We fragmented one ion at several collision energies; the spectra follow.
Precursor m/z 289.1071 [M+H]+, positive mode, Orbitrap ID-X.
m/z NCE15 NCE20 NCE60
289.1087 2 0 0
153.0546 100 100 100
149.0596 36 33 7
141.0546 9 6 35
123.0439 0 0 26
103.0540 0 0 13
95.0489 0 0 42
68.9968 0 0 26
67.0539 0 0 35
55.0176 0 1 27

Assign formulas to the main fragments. 153.0546 C8H9O3+; 149.0596 C9H9O2+; 141.0546 C7H9O3+; 123.0439 C7H7O2+; 103.0540 C8H7+; 95.0489 C6H7O+; 67.0539 C5H7+; 55.0176 C3H3O+. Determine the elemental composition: C16H16O5. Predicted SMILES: c1(OC)cc(O)cc(O)c1CCC(=O)c1ccc(O)cc1. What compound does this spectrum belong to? Loureirin D.
